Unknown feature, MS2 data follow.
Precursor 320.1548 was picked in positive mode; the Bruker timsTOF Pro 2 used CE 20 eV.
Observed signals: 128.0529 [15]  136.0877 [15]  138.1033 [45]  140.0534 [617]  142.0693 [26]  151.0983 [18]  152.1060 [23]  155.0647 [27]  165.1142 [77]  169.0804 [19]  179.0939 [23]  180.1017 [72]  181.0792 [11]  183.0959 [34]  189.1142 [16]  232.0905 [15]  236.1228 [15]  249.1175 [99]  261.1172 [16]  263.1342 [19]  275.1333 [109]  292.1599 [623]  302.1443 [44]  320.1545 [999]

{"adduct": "[M+H]+", "formula": "C15H21N5OS", "smiles": "CC(C)c1nc(CN2CCN(c3cnn(C)c3)C(=O)C2)cs1"}
